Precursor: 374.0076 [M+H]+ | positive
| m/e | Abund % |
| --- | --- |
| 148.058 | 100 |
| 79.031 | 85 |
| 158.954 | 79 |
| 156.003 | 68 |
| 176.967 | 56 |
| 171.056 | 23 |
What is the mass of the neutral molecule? 372.9993
Candidate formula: C14H14BrClFN3O
Which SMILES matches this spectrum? Fc1ccc(C2CN(Cc3[nH]ncc3Br)CCO2)cc1Cl
Which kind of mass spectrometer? Bruker timsTOF Pro 2
Collision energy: 60 eV
Collision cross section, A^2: 168.8
